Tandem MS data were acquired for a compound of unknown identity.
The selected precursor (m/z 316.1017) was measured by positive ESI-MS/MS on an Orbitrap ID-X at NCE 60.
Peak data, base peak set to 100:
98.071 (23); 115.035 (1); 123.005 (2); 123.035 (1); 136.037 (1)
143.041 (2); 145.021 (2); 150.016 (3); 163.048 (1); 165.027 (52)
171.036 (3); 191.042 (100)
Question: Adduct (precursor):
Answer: [M+H]+
Question: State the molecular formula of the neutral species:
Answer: C12H12F3N5O2
Question: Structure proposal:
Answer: Cc1cc(NC(=O)C(C)n2nc(C(F)(F)F)ccc2=O)n[nH]1
